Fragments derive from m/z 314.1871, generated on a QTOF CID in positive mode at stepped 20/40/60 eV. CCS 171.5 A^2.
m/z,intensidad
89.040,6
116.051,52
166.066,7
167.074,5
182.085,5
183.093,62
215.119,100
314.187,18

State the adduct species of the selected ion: [M+H]+. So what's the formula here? C18H23N3O2. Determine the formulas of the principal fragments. 215.119 C13H15N2O+; 183.093 C12H11N2+; 166.066 C12H8N+; 116.051 C8H6N+; 89.040 C7H5+. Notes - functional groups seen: amide, methoxy, tertiary amine, nitrile, benzene ring, pyrrolidine. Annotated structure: COC1CC(C(=O)N2CCCC2)N(Cc2ccccc2C#N)C1.
